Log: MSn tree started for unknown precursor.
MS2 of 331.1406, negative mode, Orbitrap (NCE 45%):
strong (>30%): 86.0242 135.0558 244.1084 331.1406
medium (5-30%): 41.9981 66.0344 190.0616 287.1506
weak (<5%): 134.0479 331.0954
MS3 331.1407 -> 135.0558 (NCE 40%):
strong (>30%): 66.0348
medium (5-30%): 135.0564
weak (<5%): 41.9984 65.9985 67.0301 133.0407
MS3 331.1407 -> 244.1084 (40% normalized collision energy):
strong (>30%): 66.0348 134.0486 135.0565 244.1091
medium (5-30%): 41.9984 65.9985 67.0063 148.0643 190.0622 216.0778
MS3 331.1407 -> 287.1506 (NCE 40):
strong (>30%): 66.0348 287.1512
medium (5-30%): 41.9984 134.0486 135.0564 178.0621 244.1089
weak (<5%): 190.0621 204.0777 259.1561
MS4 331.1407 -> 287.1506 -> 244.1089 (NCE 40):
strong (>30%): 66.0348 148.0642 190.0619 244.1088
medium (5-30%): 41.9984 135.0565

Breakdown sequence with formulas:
C16H19N4O4- -(C9H12N2O3)-> C7H7N2O-
C16H19N4O4- -(C3H5NO2)-> C13H14N3O2-
C16H19N4O4- -(CO2)-> C15H19N4O2- -(C2H5N)-> C13H14N3O2-
1. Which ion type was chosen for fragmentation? [M-H]-
2. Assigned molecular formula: C16H20N4O4
3. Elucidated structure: c1(=O)cc(C(=O)N2CCC(N3CCOC3=O)CC2)nc(C2CC2)[nH]1
